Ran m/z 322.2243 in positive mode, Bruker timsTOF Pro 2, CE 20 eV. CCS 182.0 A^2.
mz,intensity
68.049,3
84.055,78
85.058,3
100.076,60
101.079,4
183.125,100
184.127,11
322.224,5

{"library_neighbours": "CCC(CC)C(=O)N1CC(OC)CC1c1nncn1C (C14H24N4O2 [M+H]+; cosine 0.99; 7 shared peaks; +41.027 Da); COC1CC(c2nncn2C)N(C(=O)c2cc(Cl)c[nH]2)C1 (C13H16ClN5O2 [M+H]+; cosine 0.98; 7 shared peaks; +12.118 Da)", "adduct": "[M+H]+", "neutral_mass": "321.2165", "formula": "C16H27N5O2", "fragments": "183.125 C8H15N4O+, 100.076 C5H10NO+, 84.055 C3H6N3+, 68.049 C4H6N+", "smiles": "COC1CC(c2nncn2C)N(C(=O)NC(C)C2CCCC2)C1"}
